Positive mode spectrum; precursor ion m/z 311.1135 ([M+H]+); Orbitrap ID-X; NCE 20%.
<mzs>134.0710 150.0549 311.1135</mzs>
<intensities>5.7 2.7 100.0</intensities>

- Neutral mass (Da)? 310.1066
- Candidate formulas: C16H14N4O3 (-1.2 ppm), C11H14F4N4O2 (+3.0 ppm), C9H20ClN6O2P (-3.8 ppm); 25 CHNOPSFCl formulas within 5 ppm
- So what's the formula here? C16H14N4O3
- Can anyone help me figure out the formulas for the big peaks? 134.0710 C7H8N3+
- Deduced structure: c1(NC(=O)c2ccc3nc(C)cn3n2)ccc2c(c1)OCCO2
- Name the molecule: N-(2,3-dihydro-1,4-benzodioxin-6-yl)-2-methylimidazo[1,2-b]pyridazine-6-carboxamide
